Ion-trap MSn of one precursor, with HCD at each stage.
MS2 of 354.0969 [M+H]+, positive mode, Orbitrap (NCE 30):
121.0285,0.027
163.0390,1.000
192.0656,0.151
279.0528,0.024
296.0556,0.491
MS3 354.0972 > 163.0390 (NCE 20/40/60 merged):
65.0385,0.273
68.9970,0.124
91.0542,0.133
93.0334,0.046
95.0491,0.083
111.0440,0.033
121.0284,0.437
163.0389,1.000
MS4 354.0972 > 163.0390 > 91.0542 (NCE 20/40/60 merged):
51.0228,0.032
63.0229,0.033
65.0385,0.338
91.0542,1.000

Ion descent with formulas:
C19H16NO6+ -(C10H9NO3)-> C9H7O3+
1. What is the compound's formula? C19H15NO6
2. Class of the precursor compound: Phenylpropanoids and polyketides > Coumarins and derivatives > Hydroxycoumarins
3. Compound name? Acenocoumarol
4. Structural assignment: CC(=O)CC(c1ccc([N+](=O)[O-])cc1)c1c(O)c2ccccc2oc1=O
